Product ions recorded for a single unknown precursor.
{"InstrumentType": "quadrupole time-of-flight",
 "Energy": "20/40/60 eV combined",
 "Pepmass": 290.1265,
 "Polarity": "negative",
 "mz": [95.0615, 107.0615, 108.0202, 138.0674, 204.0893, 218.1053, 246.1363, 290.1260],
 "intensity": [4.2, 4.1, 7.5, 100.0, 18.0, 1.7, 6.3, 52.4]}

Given [M-H]-, one obtains M = 290.1265 + 1.0073 = 291.1338 Da.
Tolerance 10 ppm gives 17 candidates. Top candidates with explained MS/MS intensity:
C13H17N5O3 +2.2 ppm, 100%
C11H22N3O4P -3.5 ppm, 100%
C11H14FN9 -6.3 ppm, 96%
Rather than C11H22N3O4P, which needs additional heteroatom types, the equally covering C13H17N5O3 is selected (+2.2 ppm, RDBE 8).
Fragment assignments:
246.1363 C12H16N5O-, loss of carbon dioxide (CO2)
204.0893 C9H10N5O-, loss of C4H6O2
138.0674 C6H8N3O-, loss of C7H8N2O2
108.0202 C4H2N3O-, loss of C9H14N2O2
95.0615 C5H7N2-, loss of C8H9N3O3
Give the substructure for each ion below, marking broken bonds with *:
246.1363 *C(C)(C)n1ccc(NC(=O)c2cnn(CC)c2)n1
204.0893 *n1ccc(NC(=O)c2cnn(CC)c2)n1
138.0674 *NC(=O)c1cnn(CC)c1
95.0615 *c1cnn(CC)c1
Top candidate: 2-[3-(1-ethyl-1H-pyrazole-4-amido)-1H-pyrazol-1-yl]-2-methylpropanoic acid, C13H17N5O3, SMILES CCn1cc(C(=O)Nc2ccn(C(C)(C)C(=O)O)n2)cn1
